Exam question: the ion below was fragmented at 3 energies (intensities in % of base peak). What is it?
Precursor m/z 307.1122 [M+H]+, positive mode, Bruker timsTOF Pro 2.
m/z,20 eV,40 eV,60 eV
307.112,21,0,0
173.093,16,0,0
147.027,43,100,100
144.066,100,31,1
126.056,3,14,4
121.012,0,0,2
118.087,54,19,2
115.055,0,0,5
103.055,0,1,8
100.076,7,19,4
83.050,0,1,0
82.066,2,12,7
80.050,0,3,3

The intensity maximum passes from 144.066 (C6H10NO3+) at low energy to 147.027 (C9H7S+) at high energy.
{"fragments": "173.093 C7H13N2O3+, 147.027 C9H7S+, 144.066 C6H10NO3+, 126.056 C6H8NO2+, 118.087 C5H12NO2+, 100.076 C5H10NO+, 82.066 C5H8N+", "formula": "C15H18N2O3S", "smiles": "O=C(NCc1cc2ccccc2s1)N1CC(O)CC1CO"}
